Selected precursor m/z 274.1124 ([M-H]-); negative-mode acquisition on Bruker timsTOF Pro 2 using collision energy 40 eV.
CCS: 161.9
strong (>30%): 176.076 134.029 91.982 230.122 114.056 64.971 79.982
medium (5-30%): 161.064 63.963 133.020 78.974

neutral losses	CO2 (carbon dioxide) to 230.122
formula	C12H21NO4S
groups	carboxylic acid, sulfonamide, pyrrolidine
name	1-cyclohexylmethanesulfonylpyrrolidine-3-carboxylic acid
smiles	O=C(O)C1CCN(S(=O)(=O)CC2CCCCC2)C1
